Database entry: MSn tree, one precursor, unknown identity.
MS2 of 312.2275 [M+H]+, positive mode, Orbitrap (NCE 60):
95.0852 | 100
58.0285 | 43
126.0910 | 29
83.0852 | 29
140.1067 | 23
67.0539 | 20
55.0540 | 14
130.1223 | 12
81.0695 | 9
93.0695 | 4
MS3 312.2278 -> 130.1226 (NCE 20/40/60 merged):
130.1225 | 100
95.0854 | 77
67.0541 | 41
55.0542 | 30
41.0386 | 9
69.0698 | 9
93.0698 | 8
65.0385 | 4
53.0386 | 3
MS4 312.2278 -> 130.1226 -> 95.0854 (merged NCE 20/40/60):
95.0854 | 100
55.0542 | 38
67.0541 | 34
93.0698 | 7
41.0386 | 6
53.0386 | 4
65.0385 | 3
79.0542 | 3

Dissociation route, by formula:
C16H30N3O3+ -(C9H14N2O2)-> C7H16NO+ -(H5NO)-> C7H11+
Formula: C16H29N3O3
Smiles: CNC(=O)C1CCC(NC(=O)NC2CCCCC2CO)CC1
Name: 4-({[2-(hydroxymethyl)cyclohexyl]carbamoyl}amino)-N-methylcyclohexane-1-carboxamide
